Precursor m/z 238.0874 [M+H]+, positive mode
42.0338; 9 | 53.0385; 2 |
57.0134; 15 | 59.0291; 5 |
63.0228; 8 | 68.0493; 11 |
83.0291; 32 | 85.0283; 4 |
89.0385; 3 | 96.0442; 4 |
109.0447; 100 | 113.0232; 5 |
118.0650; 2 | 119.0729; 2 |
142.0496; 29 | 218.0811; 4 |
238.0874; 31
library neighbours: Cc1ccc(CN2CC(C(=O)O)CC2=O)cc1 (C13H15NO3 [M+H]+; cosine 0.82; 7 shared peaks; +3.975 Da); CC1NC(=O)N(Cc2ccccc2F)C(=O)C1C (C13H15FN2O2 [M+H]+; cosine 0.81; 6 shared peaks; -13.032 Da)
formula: C12H12FNO3
fragments: 218.0811 C12H12NO3+, 142.0496 C6H8NO3+, 113.0232 C5H5O3+, 109.0447 C7H6F+, 96.0442 C5H6NO+, 85.0283 C4H5O2+, 68.0493 C4H6N+, 42.0338 C2H4N+
rdbe: 7
smiles: O=C(O)C1CC(=O)N(Cc2ccccc2F)C1
instrument: Orbitrap ID-X, MSn scans merged into one pseudo-MS2
collision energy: stepped or merged NCE 15/20/30/40/60
